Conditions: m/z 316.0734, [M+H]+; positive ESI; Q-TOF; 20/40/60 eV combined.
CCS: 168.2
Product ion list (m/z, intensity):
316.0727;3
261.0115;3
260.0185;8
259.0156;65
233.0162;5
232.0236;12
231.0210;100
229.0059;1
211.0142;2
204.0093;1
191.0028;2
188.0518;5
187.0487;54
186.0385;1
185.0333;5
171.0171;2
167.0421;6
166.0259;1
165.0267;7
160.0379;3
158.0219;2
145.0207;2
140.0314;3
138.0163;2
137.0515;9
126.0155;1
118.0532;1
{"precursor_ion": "C13H13F3N3OS+", "formula": "C13H12F3N3OS", "groups": "amide; nitrile; thioether; pyridine; trifluoromethyl", "smiles": "Cc1cc(C(F)(F)F)c(C#N)c(SCC(=O)NC2CC2)n1"}
